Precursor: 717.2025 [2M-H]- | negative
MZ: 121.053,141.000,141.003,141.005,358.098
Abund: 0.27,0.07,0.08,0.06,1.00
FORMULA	C16H17N5O3S
FRAGMENTS	358.098 C16H16N5O3S-; 141.003 C6H5O2S-; 121.053 C5H5N4-
NAME	5-[(2R)-1-(benzenesulfonyl)pyrrolidin-2-yl]-3-(4-methyl-1H-pyrazol-3-yl)-1,2,4-oxadiazole
SMILES	Cc1c[nH]nc1-c1noc(C2CCCN2S(=O)(=O)c2ccccc2)n1
INSTRUMENT	Bruker timsTOF Pro 2
COLLISION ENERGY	20 eV
CCS	234.7
